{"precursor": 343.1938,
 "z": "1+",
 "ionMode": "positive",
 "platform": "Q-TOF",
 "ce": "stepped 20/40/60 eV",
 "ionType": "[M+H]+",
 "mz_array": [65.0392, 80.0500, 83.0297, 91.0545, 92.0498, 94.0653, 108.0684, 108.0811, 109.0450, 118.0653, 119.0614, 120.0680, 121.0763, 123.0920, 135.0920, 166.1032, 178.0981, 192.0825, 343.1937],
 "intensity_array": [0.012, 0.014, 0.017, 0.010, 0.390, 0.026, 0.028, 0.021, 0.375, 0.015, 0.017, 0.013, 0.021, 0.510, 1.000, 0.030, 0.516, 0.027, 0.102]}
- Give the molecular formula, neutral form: C19H23FN4O
- Which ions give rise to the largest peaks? 178.0981 C9H12N3O+, 135.0920 C8H11N2+, 123.0920 C7H11N2+, 109.0450 C7H6F+, 92.0498 C6H6N+
- Assign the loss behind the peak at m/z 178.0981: C10H12FN
- Which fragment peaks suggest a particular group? 109.0450 = fluorobenzyl
- Contained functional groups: urea, benzene ring, pyridine, aryl fluoride
- Structure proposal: CN(C)c1ncccc1CNC(=O)N(Cc1ccccc1F)C1CC1
